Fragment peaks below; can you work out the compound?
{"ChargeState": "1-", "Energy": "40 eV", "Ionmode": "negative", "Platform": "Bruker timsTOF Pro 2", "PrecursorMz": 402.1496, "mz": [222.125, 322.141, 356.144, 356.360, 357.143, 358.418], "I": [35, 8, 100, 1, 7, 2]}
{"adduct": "[M+HCOO]-", "formula": "C19H23N3O2S", "groups": "amide; benzene ring; piperidine; thiazole", "smiles": "CC(=O)NCC1CCN(C(=O)c2cnc(Cc3ccccc3)s2)CC1", "name": "N-{[1-(2-benzyl-1,3-thiazole-5-carbonyl)piperidin-4-yl]methyl}acetamide"}
